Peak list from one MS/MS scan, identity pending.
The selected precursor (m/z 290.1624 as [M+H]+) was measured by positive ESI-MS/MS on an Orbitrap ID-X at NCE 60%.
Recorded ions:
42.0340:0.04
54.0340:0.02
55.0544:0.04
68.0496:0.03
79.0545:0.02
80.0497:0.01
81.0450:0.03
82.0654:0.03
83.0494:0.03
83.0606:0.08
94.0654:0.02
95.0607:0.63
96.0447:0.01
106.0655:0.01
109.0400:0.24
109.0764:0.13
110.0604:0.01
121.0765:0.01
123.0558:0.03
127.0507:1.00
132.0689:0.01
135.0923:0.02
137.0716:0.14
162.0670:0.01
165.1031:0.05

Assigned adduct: [M+H]+. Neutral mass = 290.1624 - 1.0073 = 289.1551 Da.
Candidates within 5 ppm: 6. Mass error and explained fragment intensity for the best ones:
C11H20FN5O3 +0.4 ppm, 100%
C12H24N3O3P -1.4 ppm, 100%
C13H24ClN3O2 -2.0 ppm, 80%
C14H19N5O2 +4.3 ppm, 100%
Parsimony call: C14H19N5O2 (+4.3 ppm, RDBE 8) beats C11H20FN5O3, which covers the fragments equally but needs more heteroatom kinds.
Which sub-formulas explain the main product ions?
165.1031 C9H13N2O+, loss of C5H7N3O
137.0716 C7H9N2O+, loss of C7H11N3O
109.0764 C6H9N2+, loss of C8H11N3O2
109.0400 C5H5N2O+, loss of C9H15N3O
95.0607 C5H7N2+, loss of C9H13N3O2
83.0606 C4H7N2+, loss of C10H13N3O2
42.0340 C2H4N+, loss of C12H16N4O2
Annotation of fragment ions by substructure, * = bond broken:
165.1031 *CC1(c2cnn(C)c2)CCCO1
137.0716 *n1cc(C2(*)CCCO2)cn1
109.0400 *C(=O)c1cn(C)cn1
Compound: Cn1cnc(C(=O)NCC2(c3cnn(C)c3)CCCO2)c1; Formula: C14H19N5O2
